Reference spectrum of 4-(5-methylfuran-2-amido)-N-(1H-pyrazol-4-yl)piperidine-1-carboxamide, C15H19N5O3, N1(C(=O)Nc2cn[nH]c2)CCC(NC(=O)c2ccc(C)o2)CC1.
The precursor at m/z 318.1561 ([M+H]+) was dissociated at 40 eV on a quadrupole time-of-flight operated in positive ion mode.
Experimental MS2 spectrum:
#m/z | Rel. Int.
84.0815 | 33
109.0290 | 999
126.0556 | 158
235.1091 | 81
CCS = 178.0
